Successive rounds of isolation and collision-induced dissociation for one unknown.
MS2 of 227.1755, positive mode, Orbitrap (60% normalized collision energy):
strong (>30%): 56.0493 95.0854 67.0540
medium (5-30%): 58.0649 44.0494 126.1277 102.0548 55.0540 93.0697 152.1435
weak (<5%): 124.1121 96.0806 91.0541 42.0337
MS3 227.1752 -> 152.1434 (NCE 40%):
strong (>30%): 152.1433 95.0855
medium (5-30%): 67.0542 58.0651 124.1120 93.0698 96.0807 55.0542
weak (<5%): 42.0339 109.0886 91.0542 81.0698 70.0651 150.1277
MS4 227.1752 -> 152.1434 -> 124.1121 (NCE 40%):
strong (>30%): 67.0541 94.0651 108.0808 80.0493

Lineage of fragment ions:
C12H23N2O2+ -(C2H5NO2)-> C10H18N+ -(C2H4)-> C8H14N+
Q: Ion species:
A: [M+H]+
Q: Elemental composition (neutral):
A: C12H22N2O2
Q: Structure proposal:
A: CN1CCN(CC(=O)O)C2(CCCCC2)C1
